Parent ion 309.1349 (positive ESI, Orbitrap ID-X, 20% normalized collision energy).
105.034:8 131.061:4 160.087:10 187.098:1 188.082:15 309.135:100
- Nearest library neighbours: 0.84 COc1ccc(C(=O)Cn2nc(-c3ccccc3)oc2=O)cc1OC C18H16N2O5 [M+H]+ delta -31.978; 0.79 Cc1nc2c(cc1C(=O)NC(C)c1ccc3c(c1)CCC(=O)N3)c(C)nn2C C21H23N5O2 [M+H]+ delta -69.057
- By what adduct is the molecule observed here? [M+H]+
- Elemental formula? C17H16N4O2
- MS2 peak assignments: 188.082 C10H10N3O+, 160.087 C9H10N3+, 131.061 C8H7N2+, 105.034 C7H5O+
- m/z 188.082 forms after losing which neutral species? C7H7NO
- Do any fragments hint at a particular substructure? 105.034 = benzoyl
- Annotated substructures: amide, benzene ring, imidazole
- Enter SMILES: NC(=O)Cn1c(CNC(=O)c2ccccc2)nc2ccccc21
